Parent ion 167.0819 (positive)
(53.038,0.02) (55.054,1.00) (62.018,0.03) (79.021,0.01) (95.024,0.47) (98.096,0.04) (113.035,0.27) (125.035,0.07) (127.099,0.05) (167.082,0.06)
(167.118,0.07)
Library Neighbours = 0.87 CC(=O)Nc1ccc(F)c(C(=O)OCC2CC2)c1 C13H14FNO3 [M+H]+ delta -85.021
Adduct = [M+H]+
Candidate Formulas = C8H10N2O2 (+2.4 ppm), C5H11FN2O3 (-4.5 ppm)
Formula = C8H10N2O2
Smiles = O=C(O)c1ccnn1CC1CC1
Instrument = Orbitrap ID-X
Collision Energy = NCE 30%
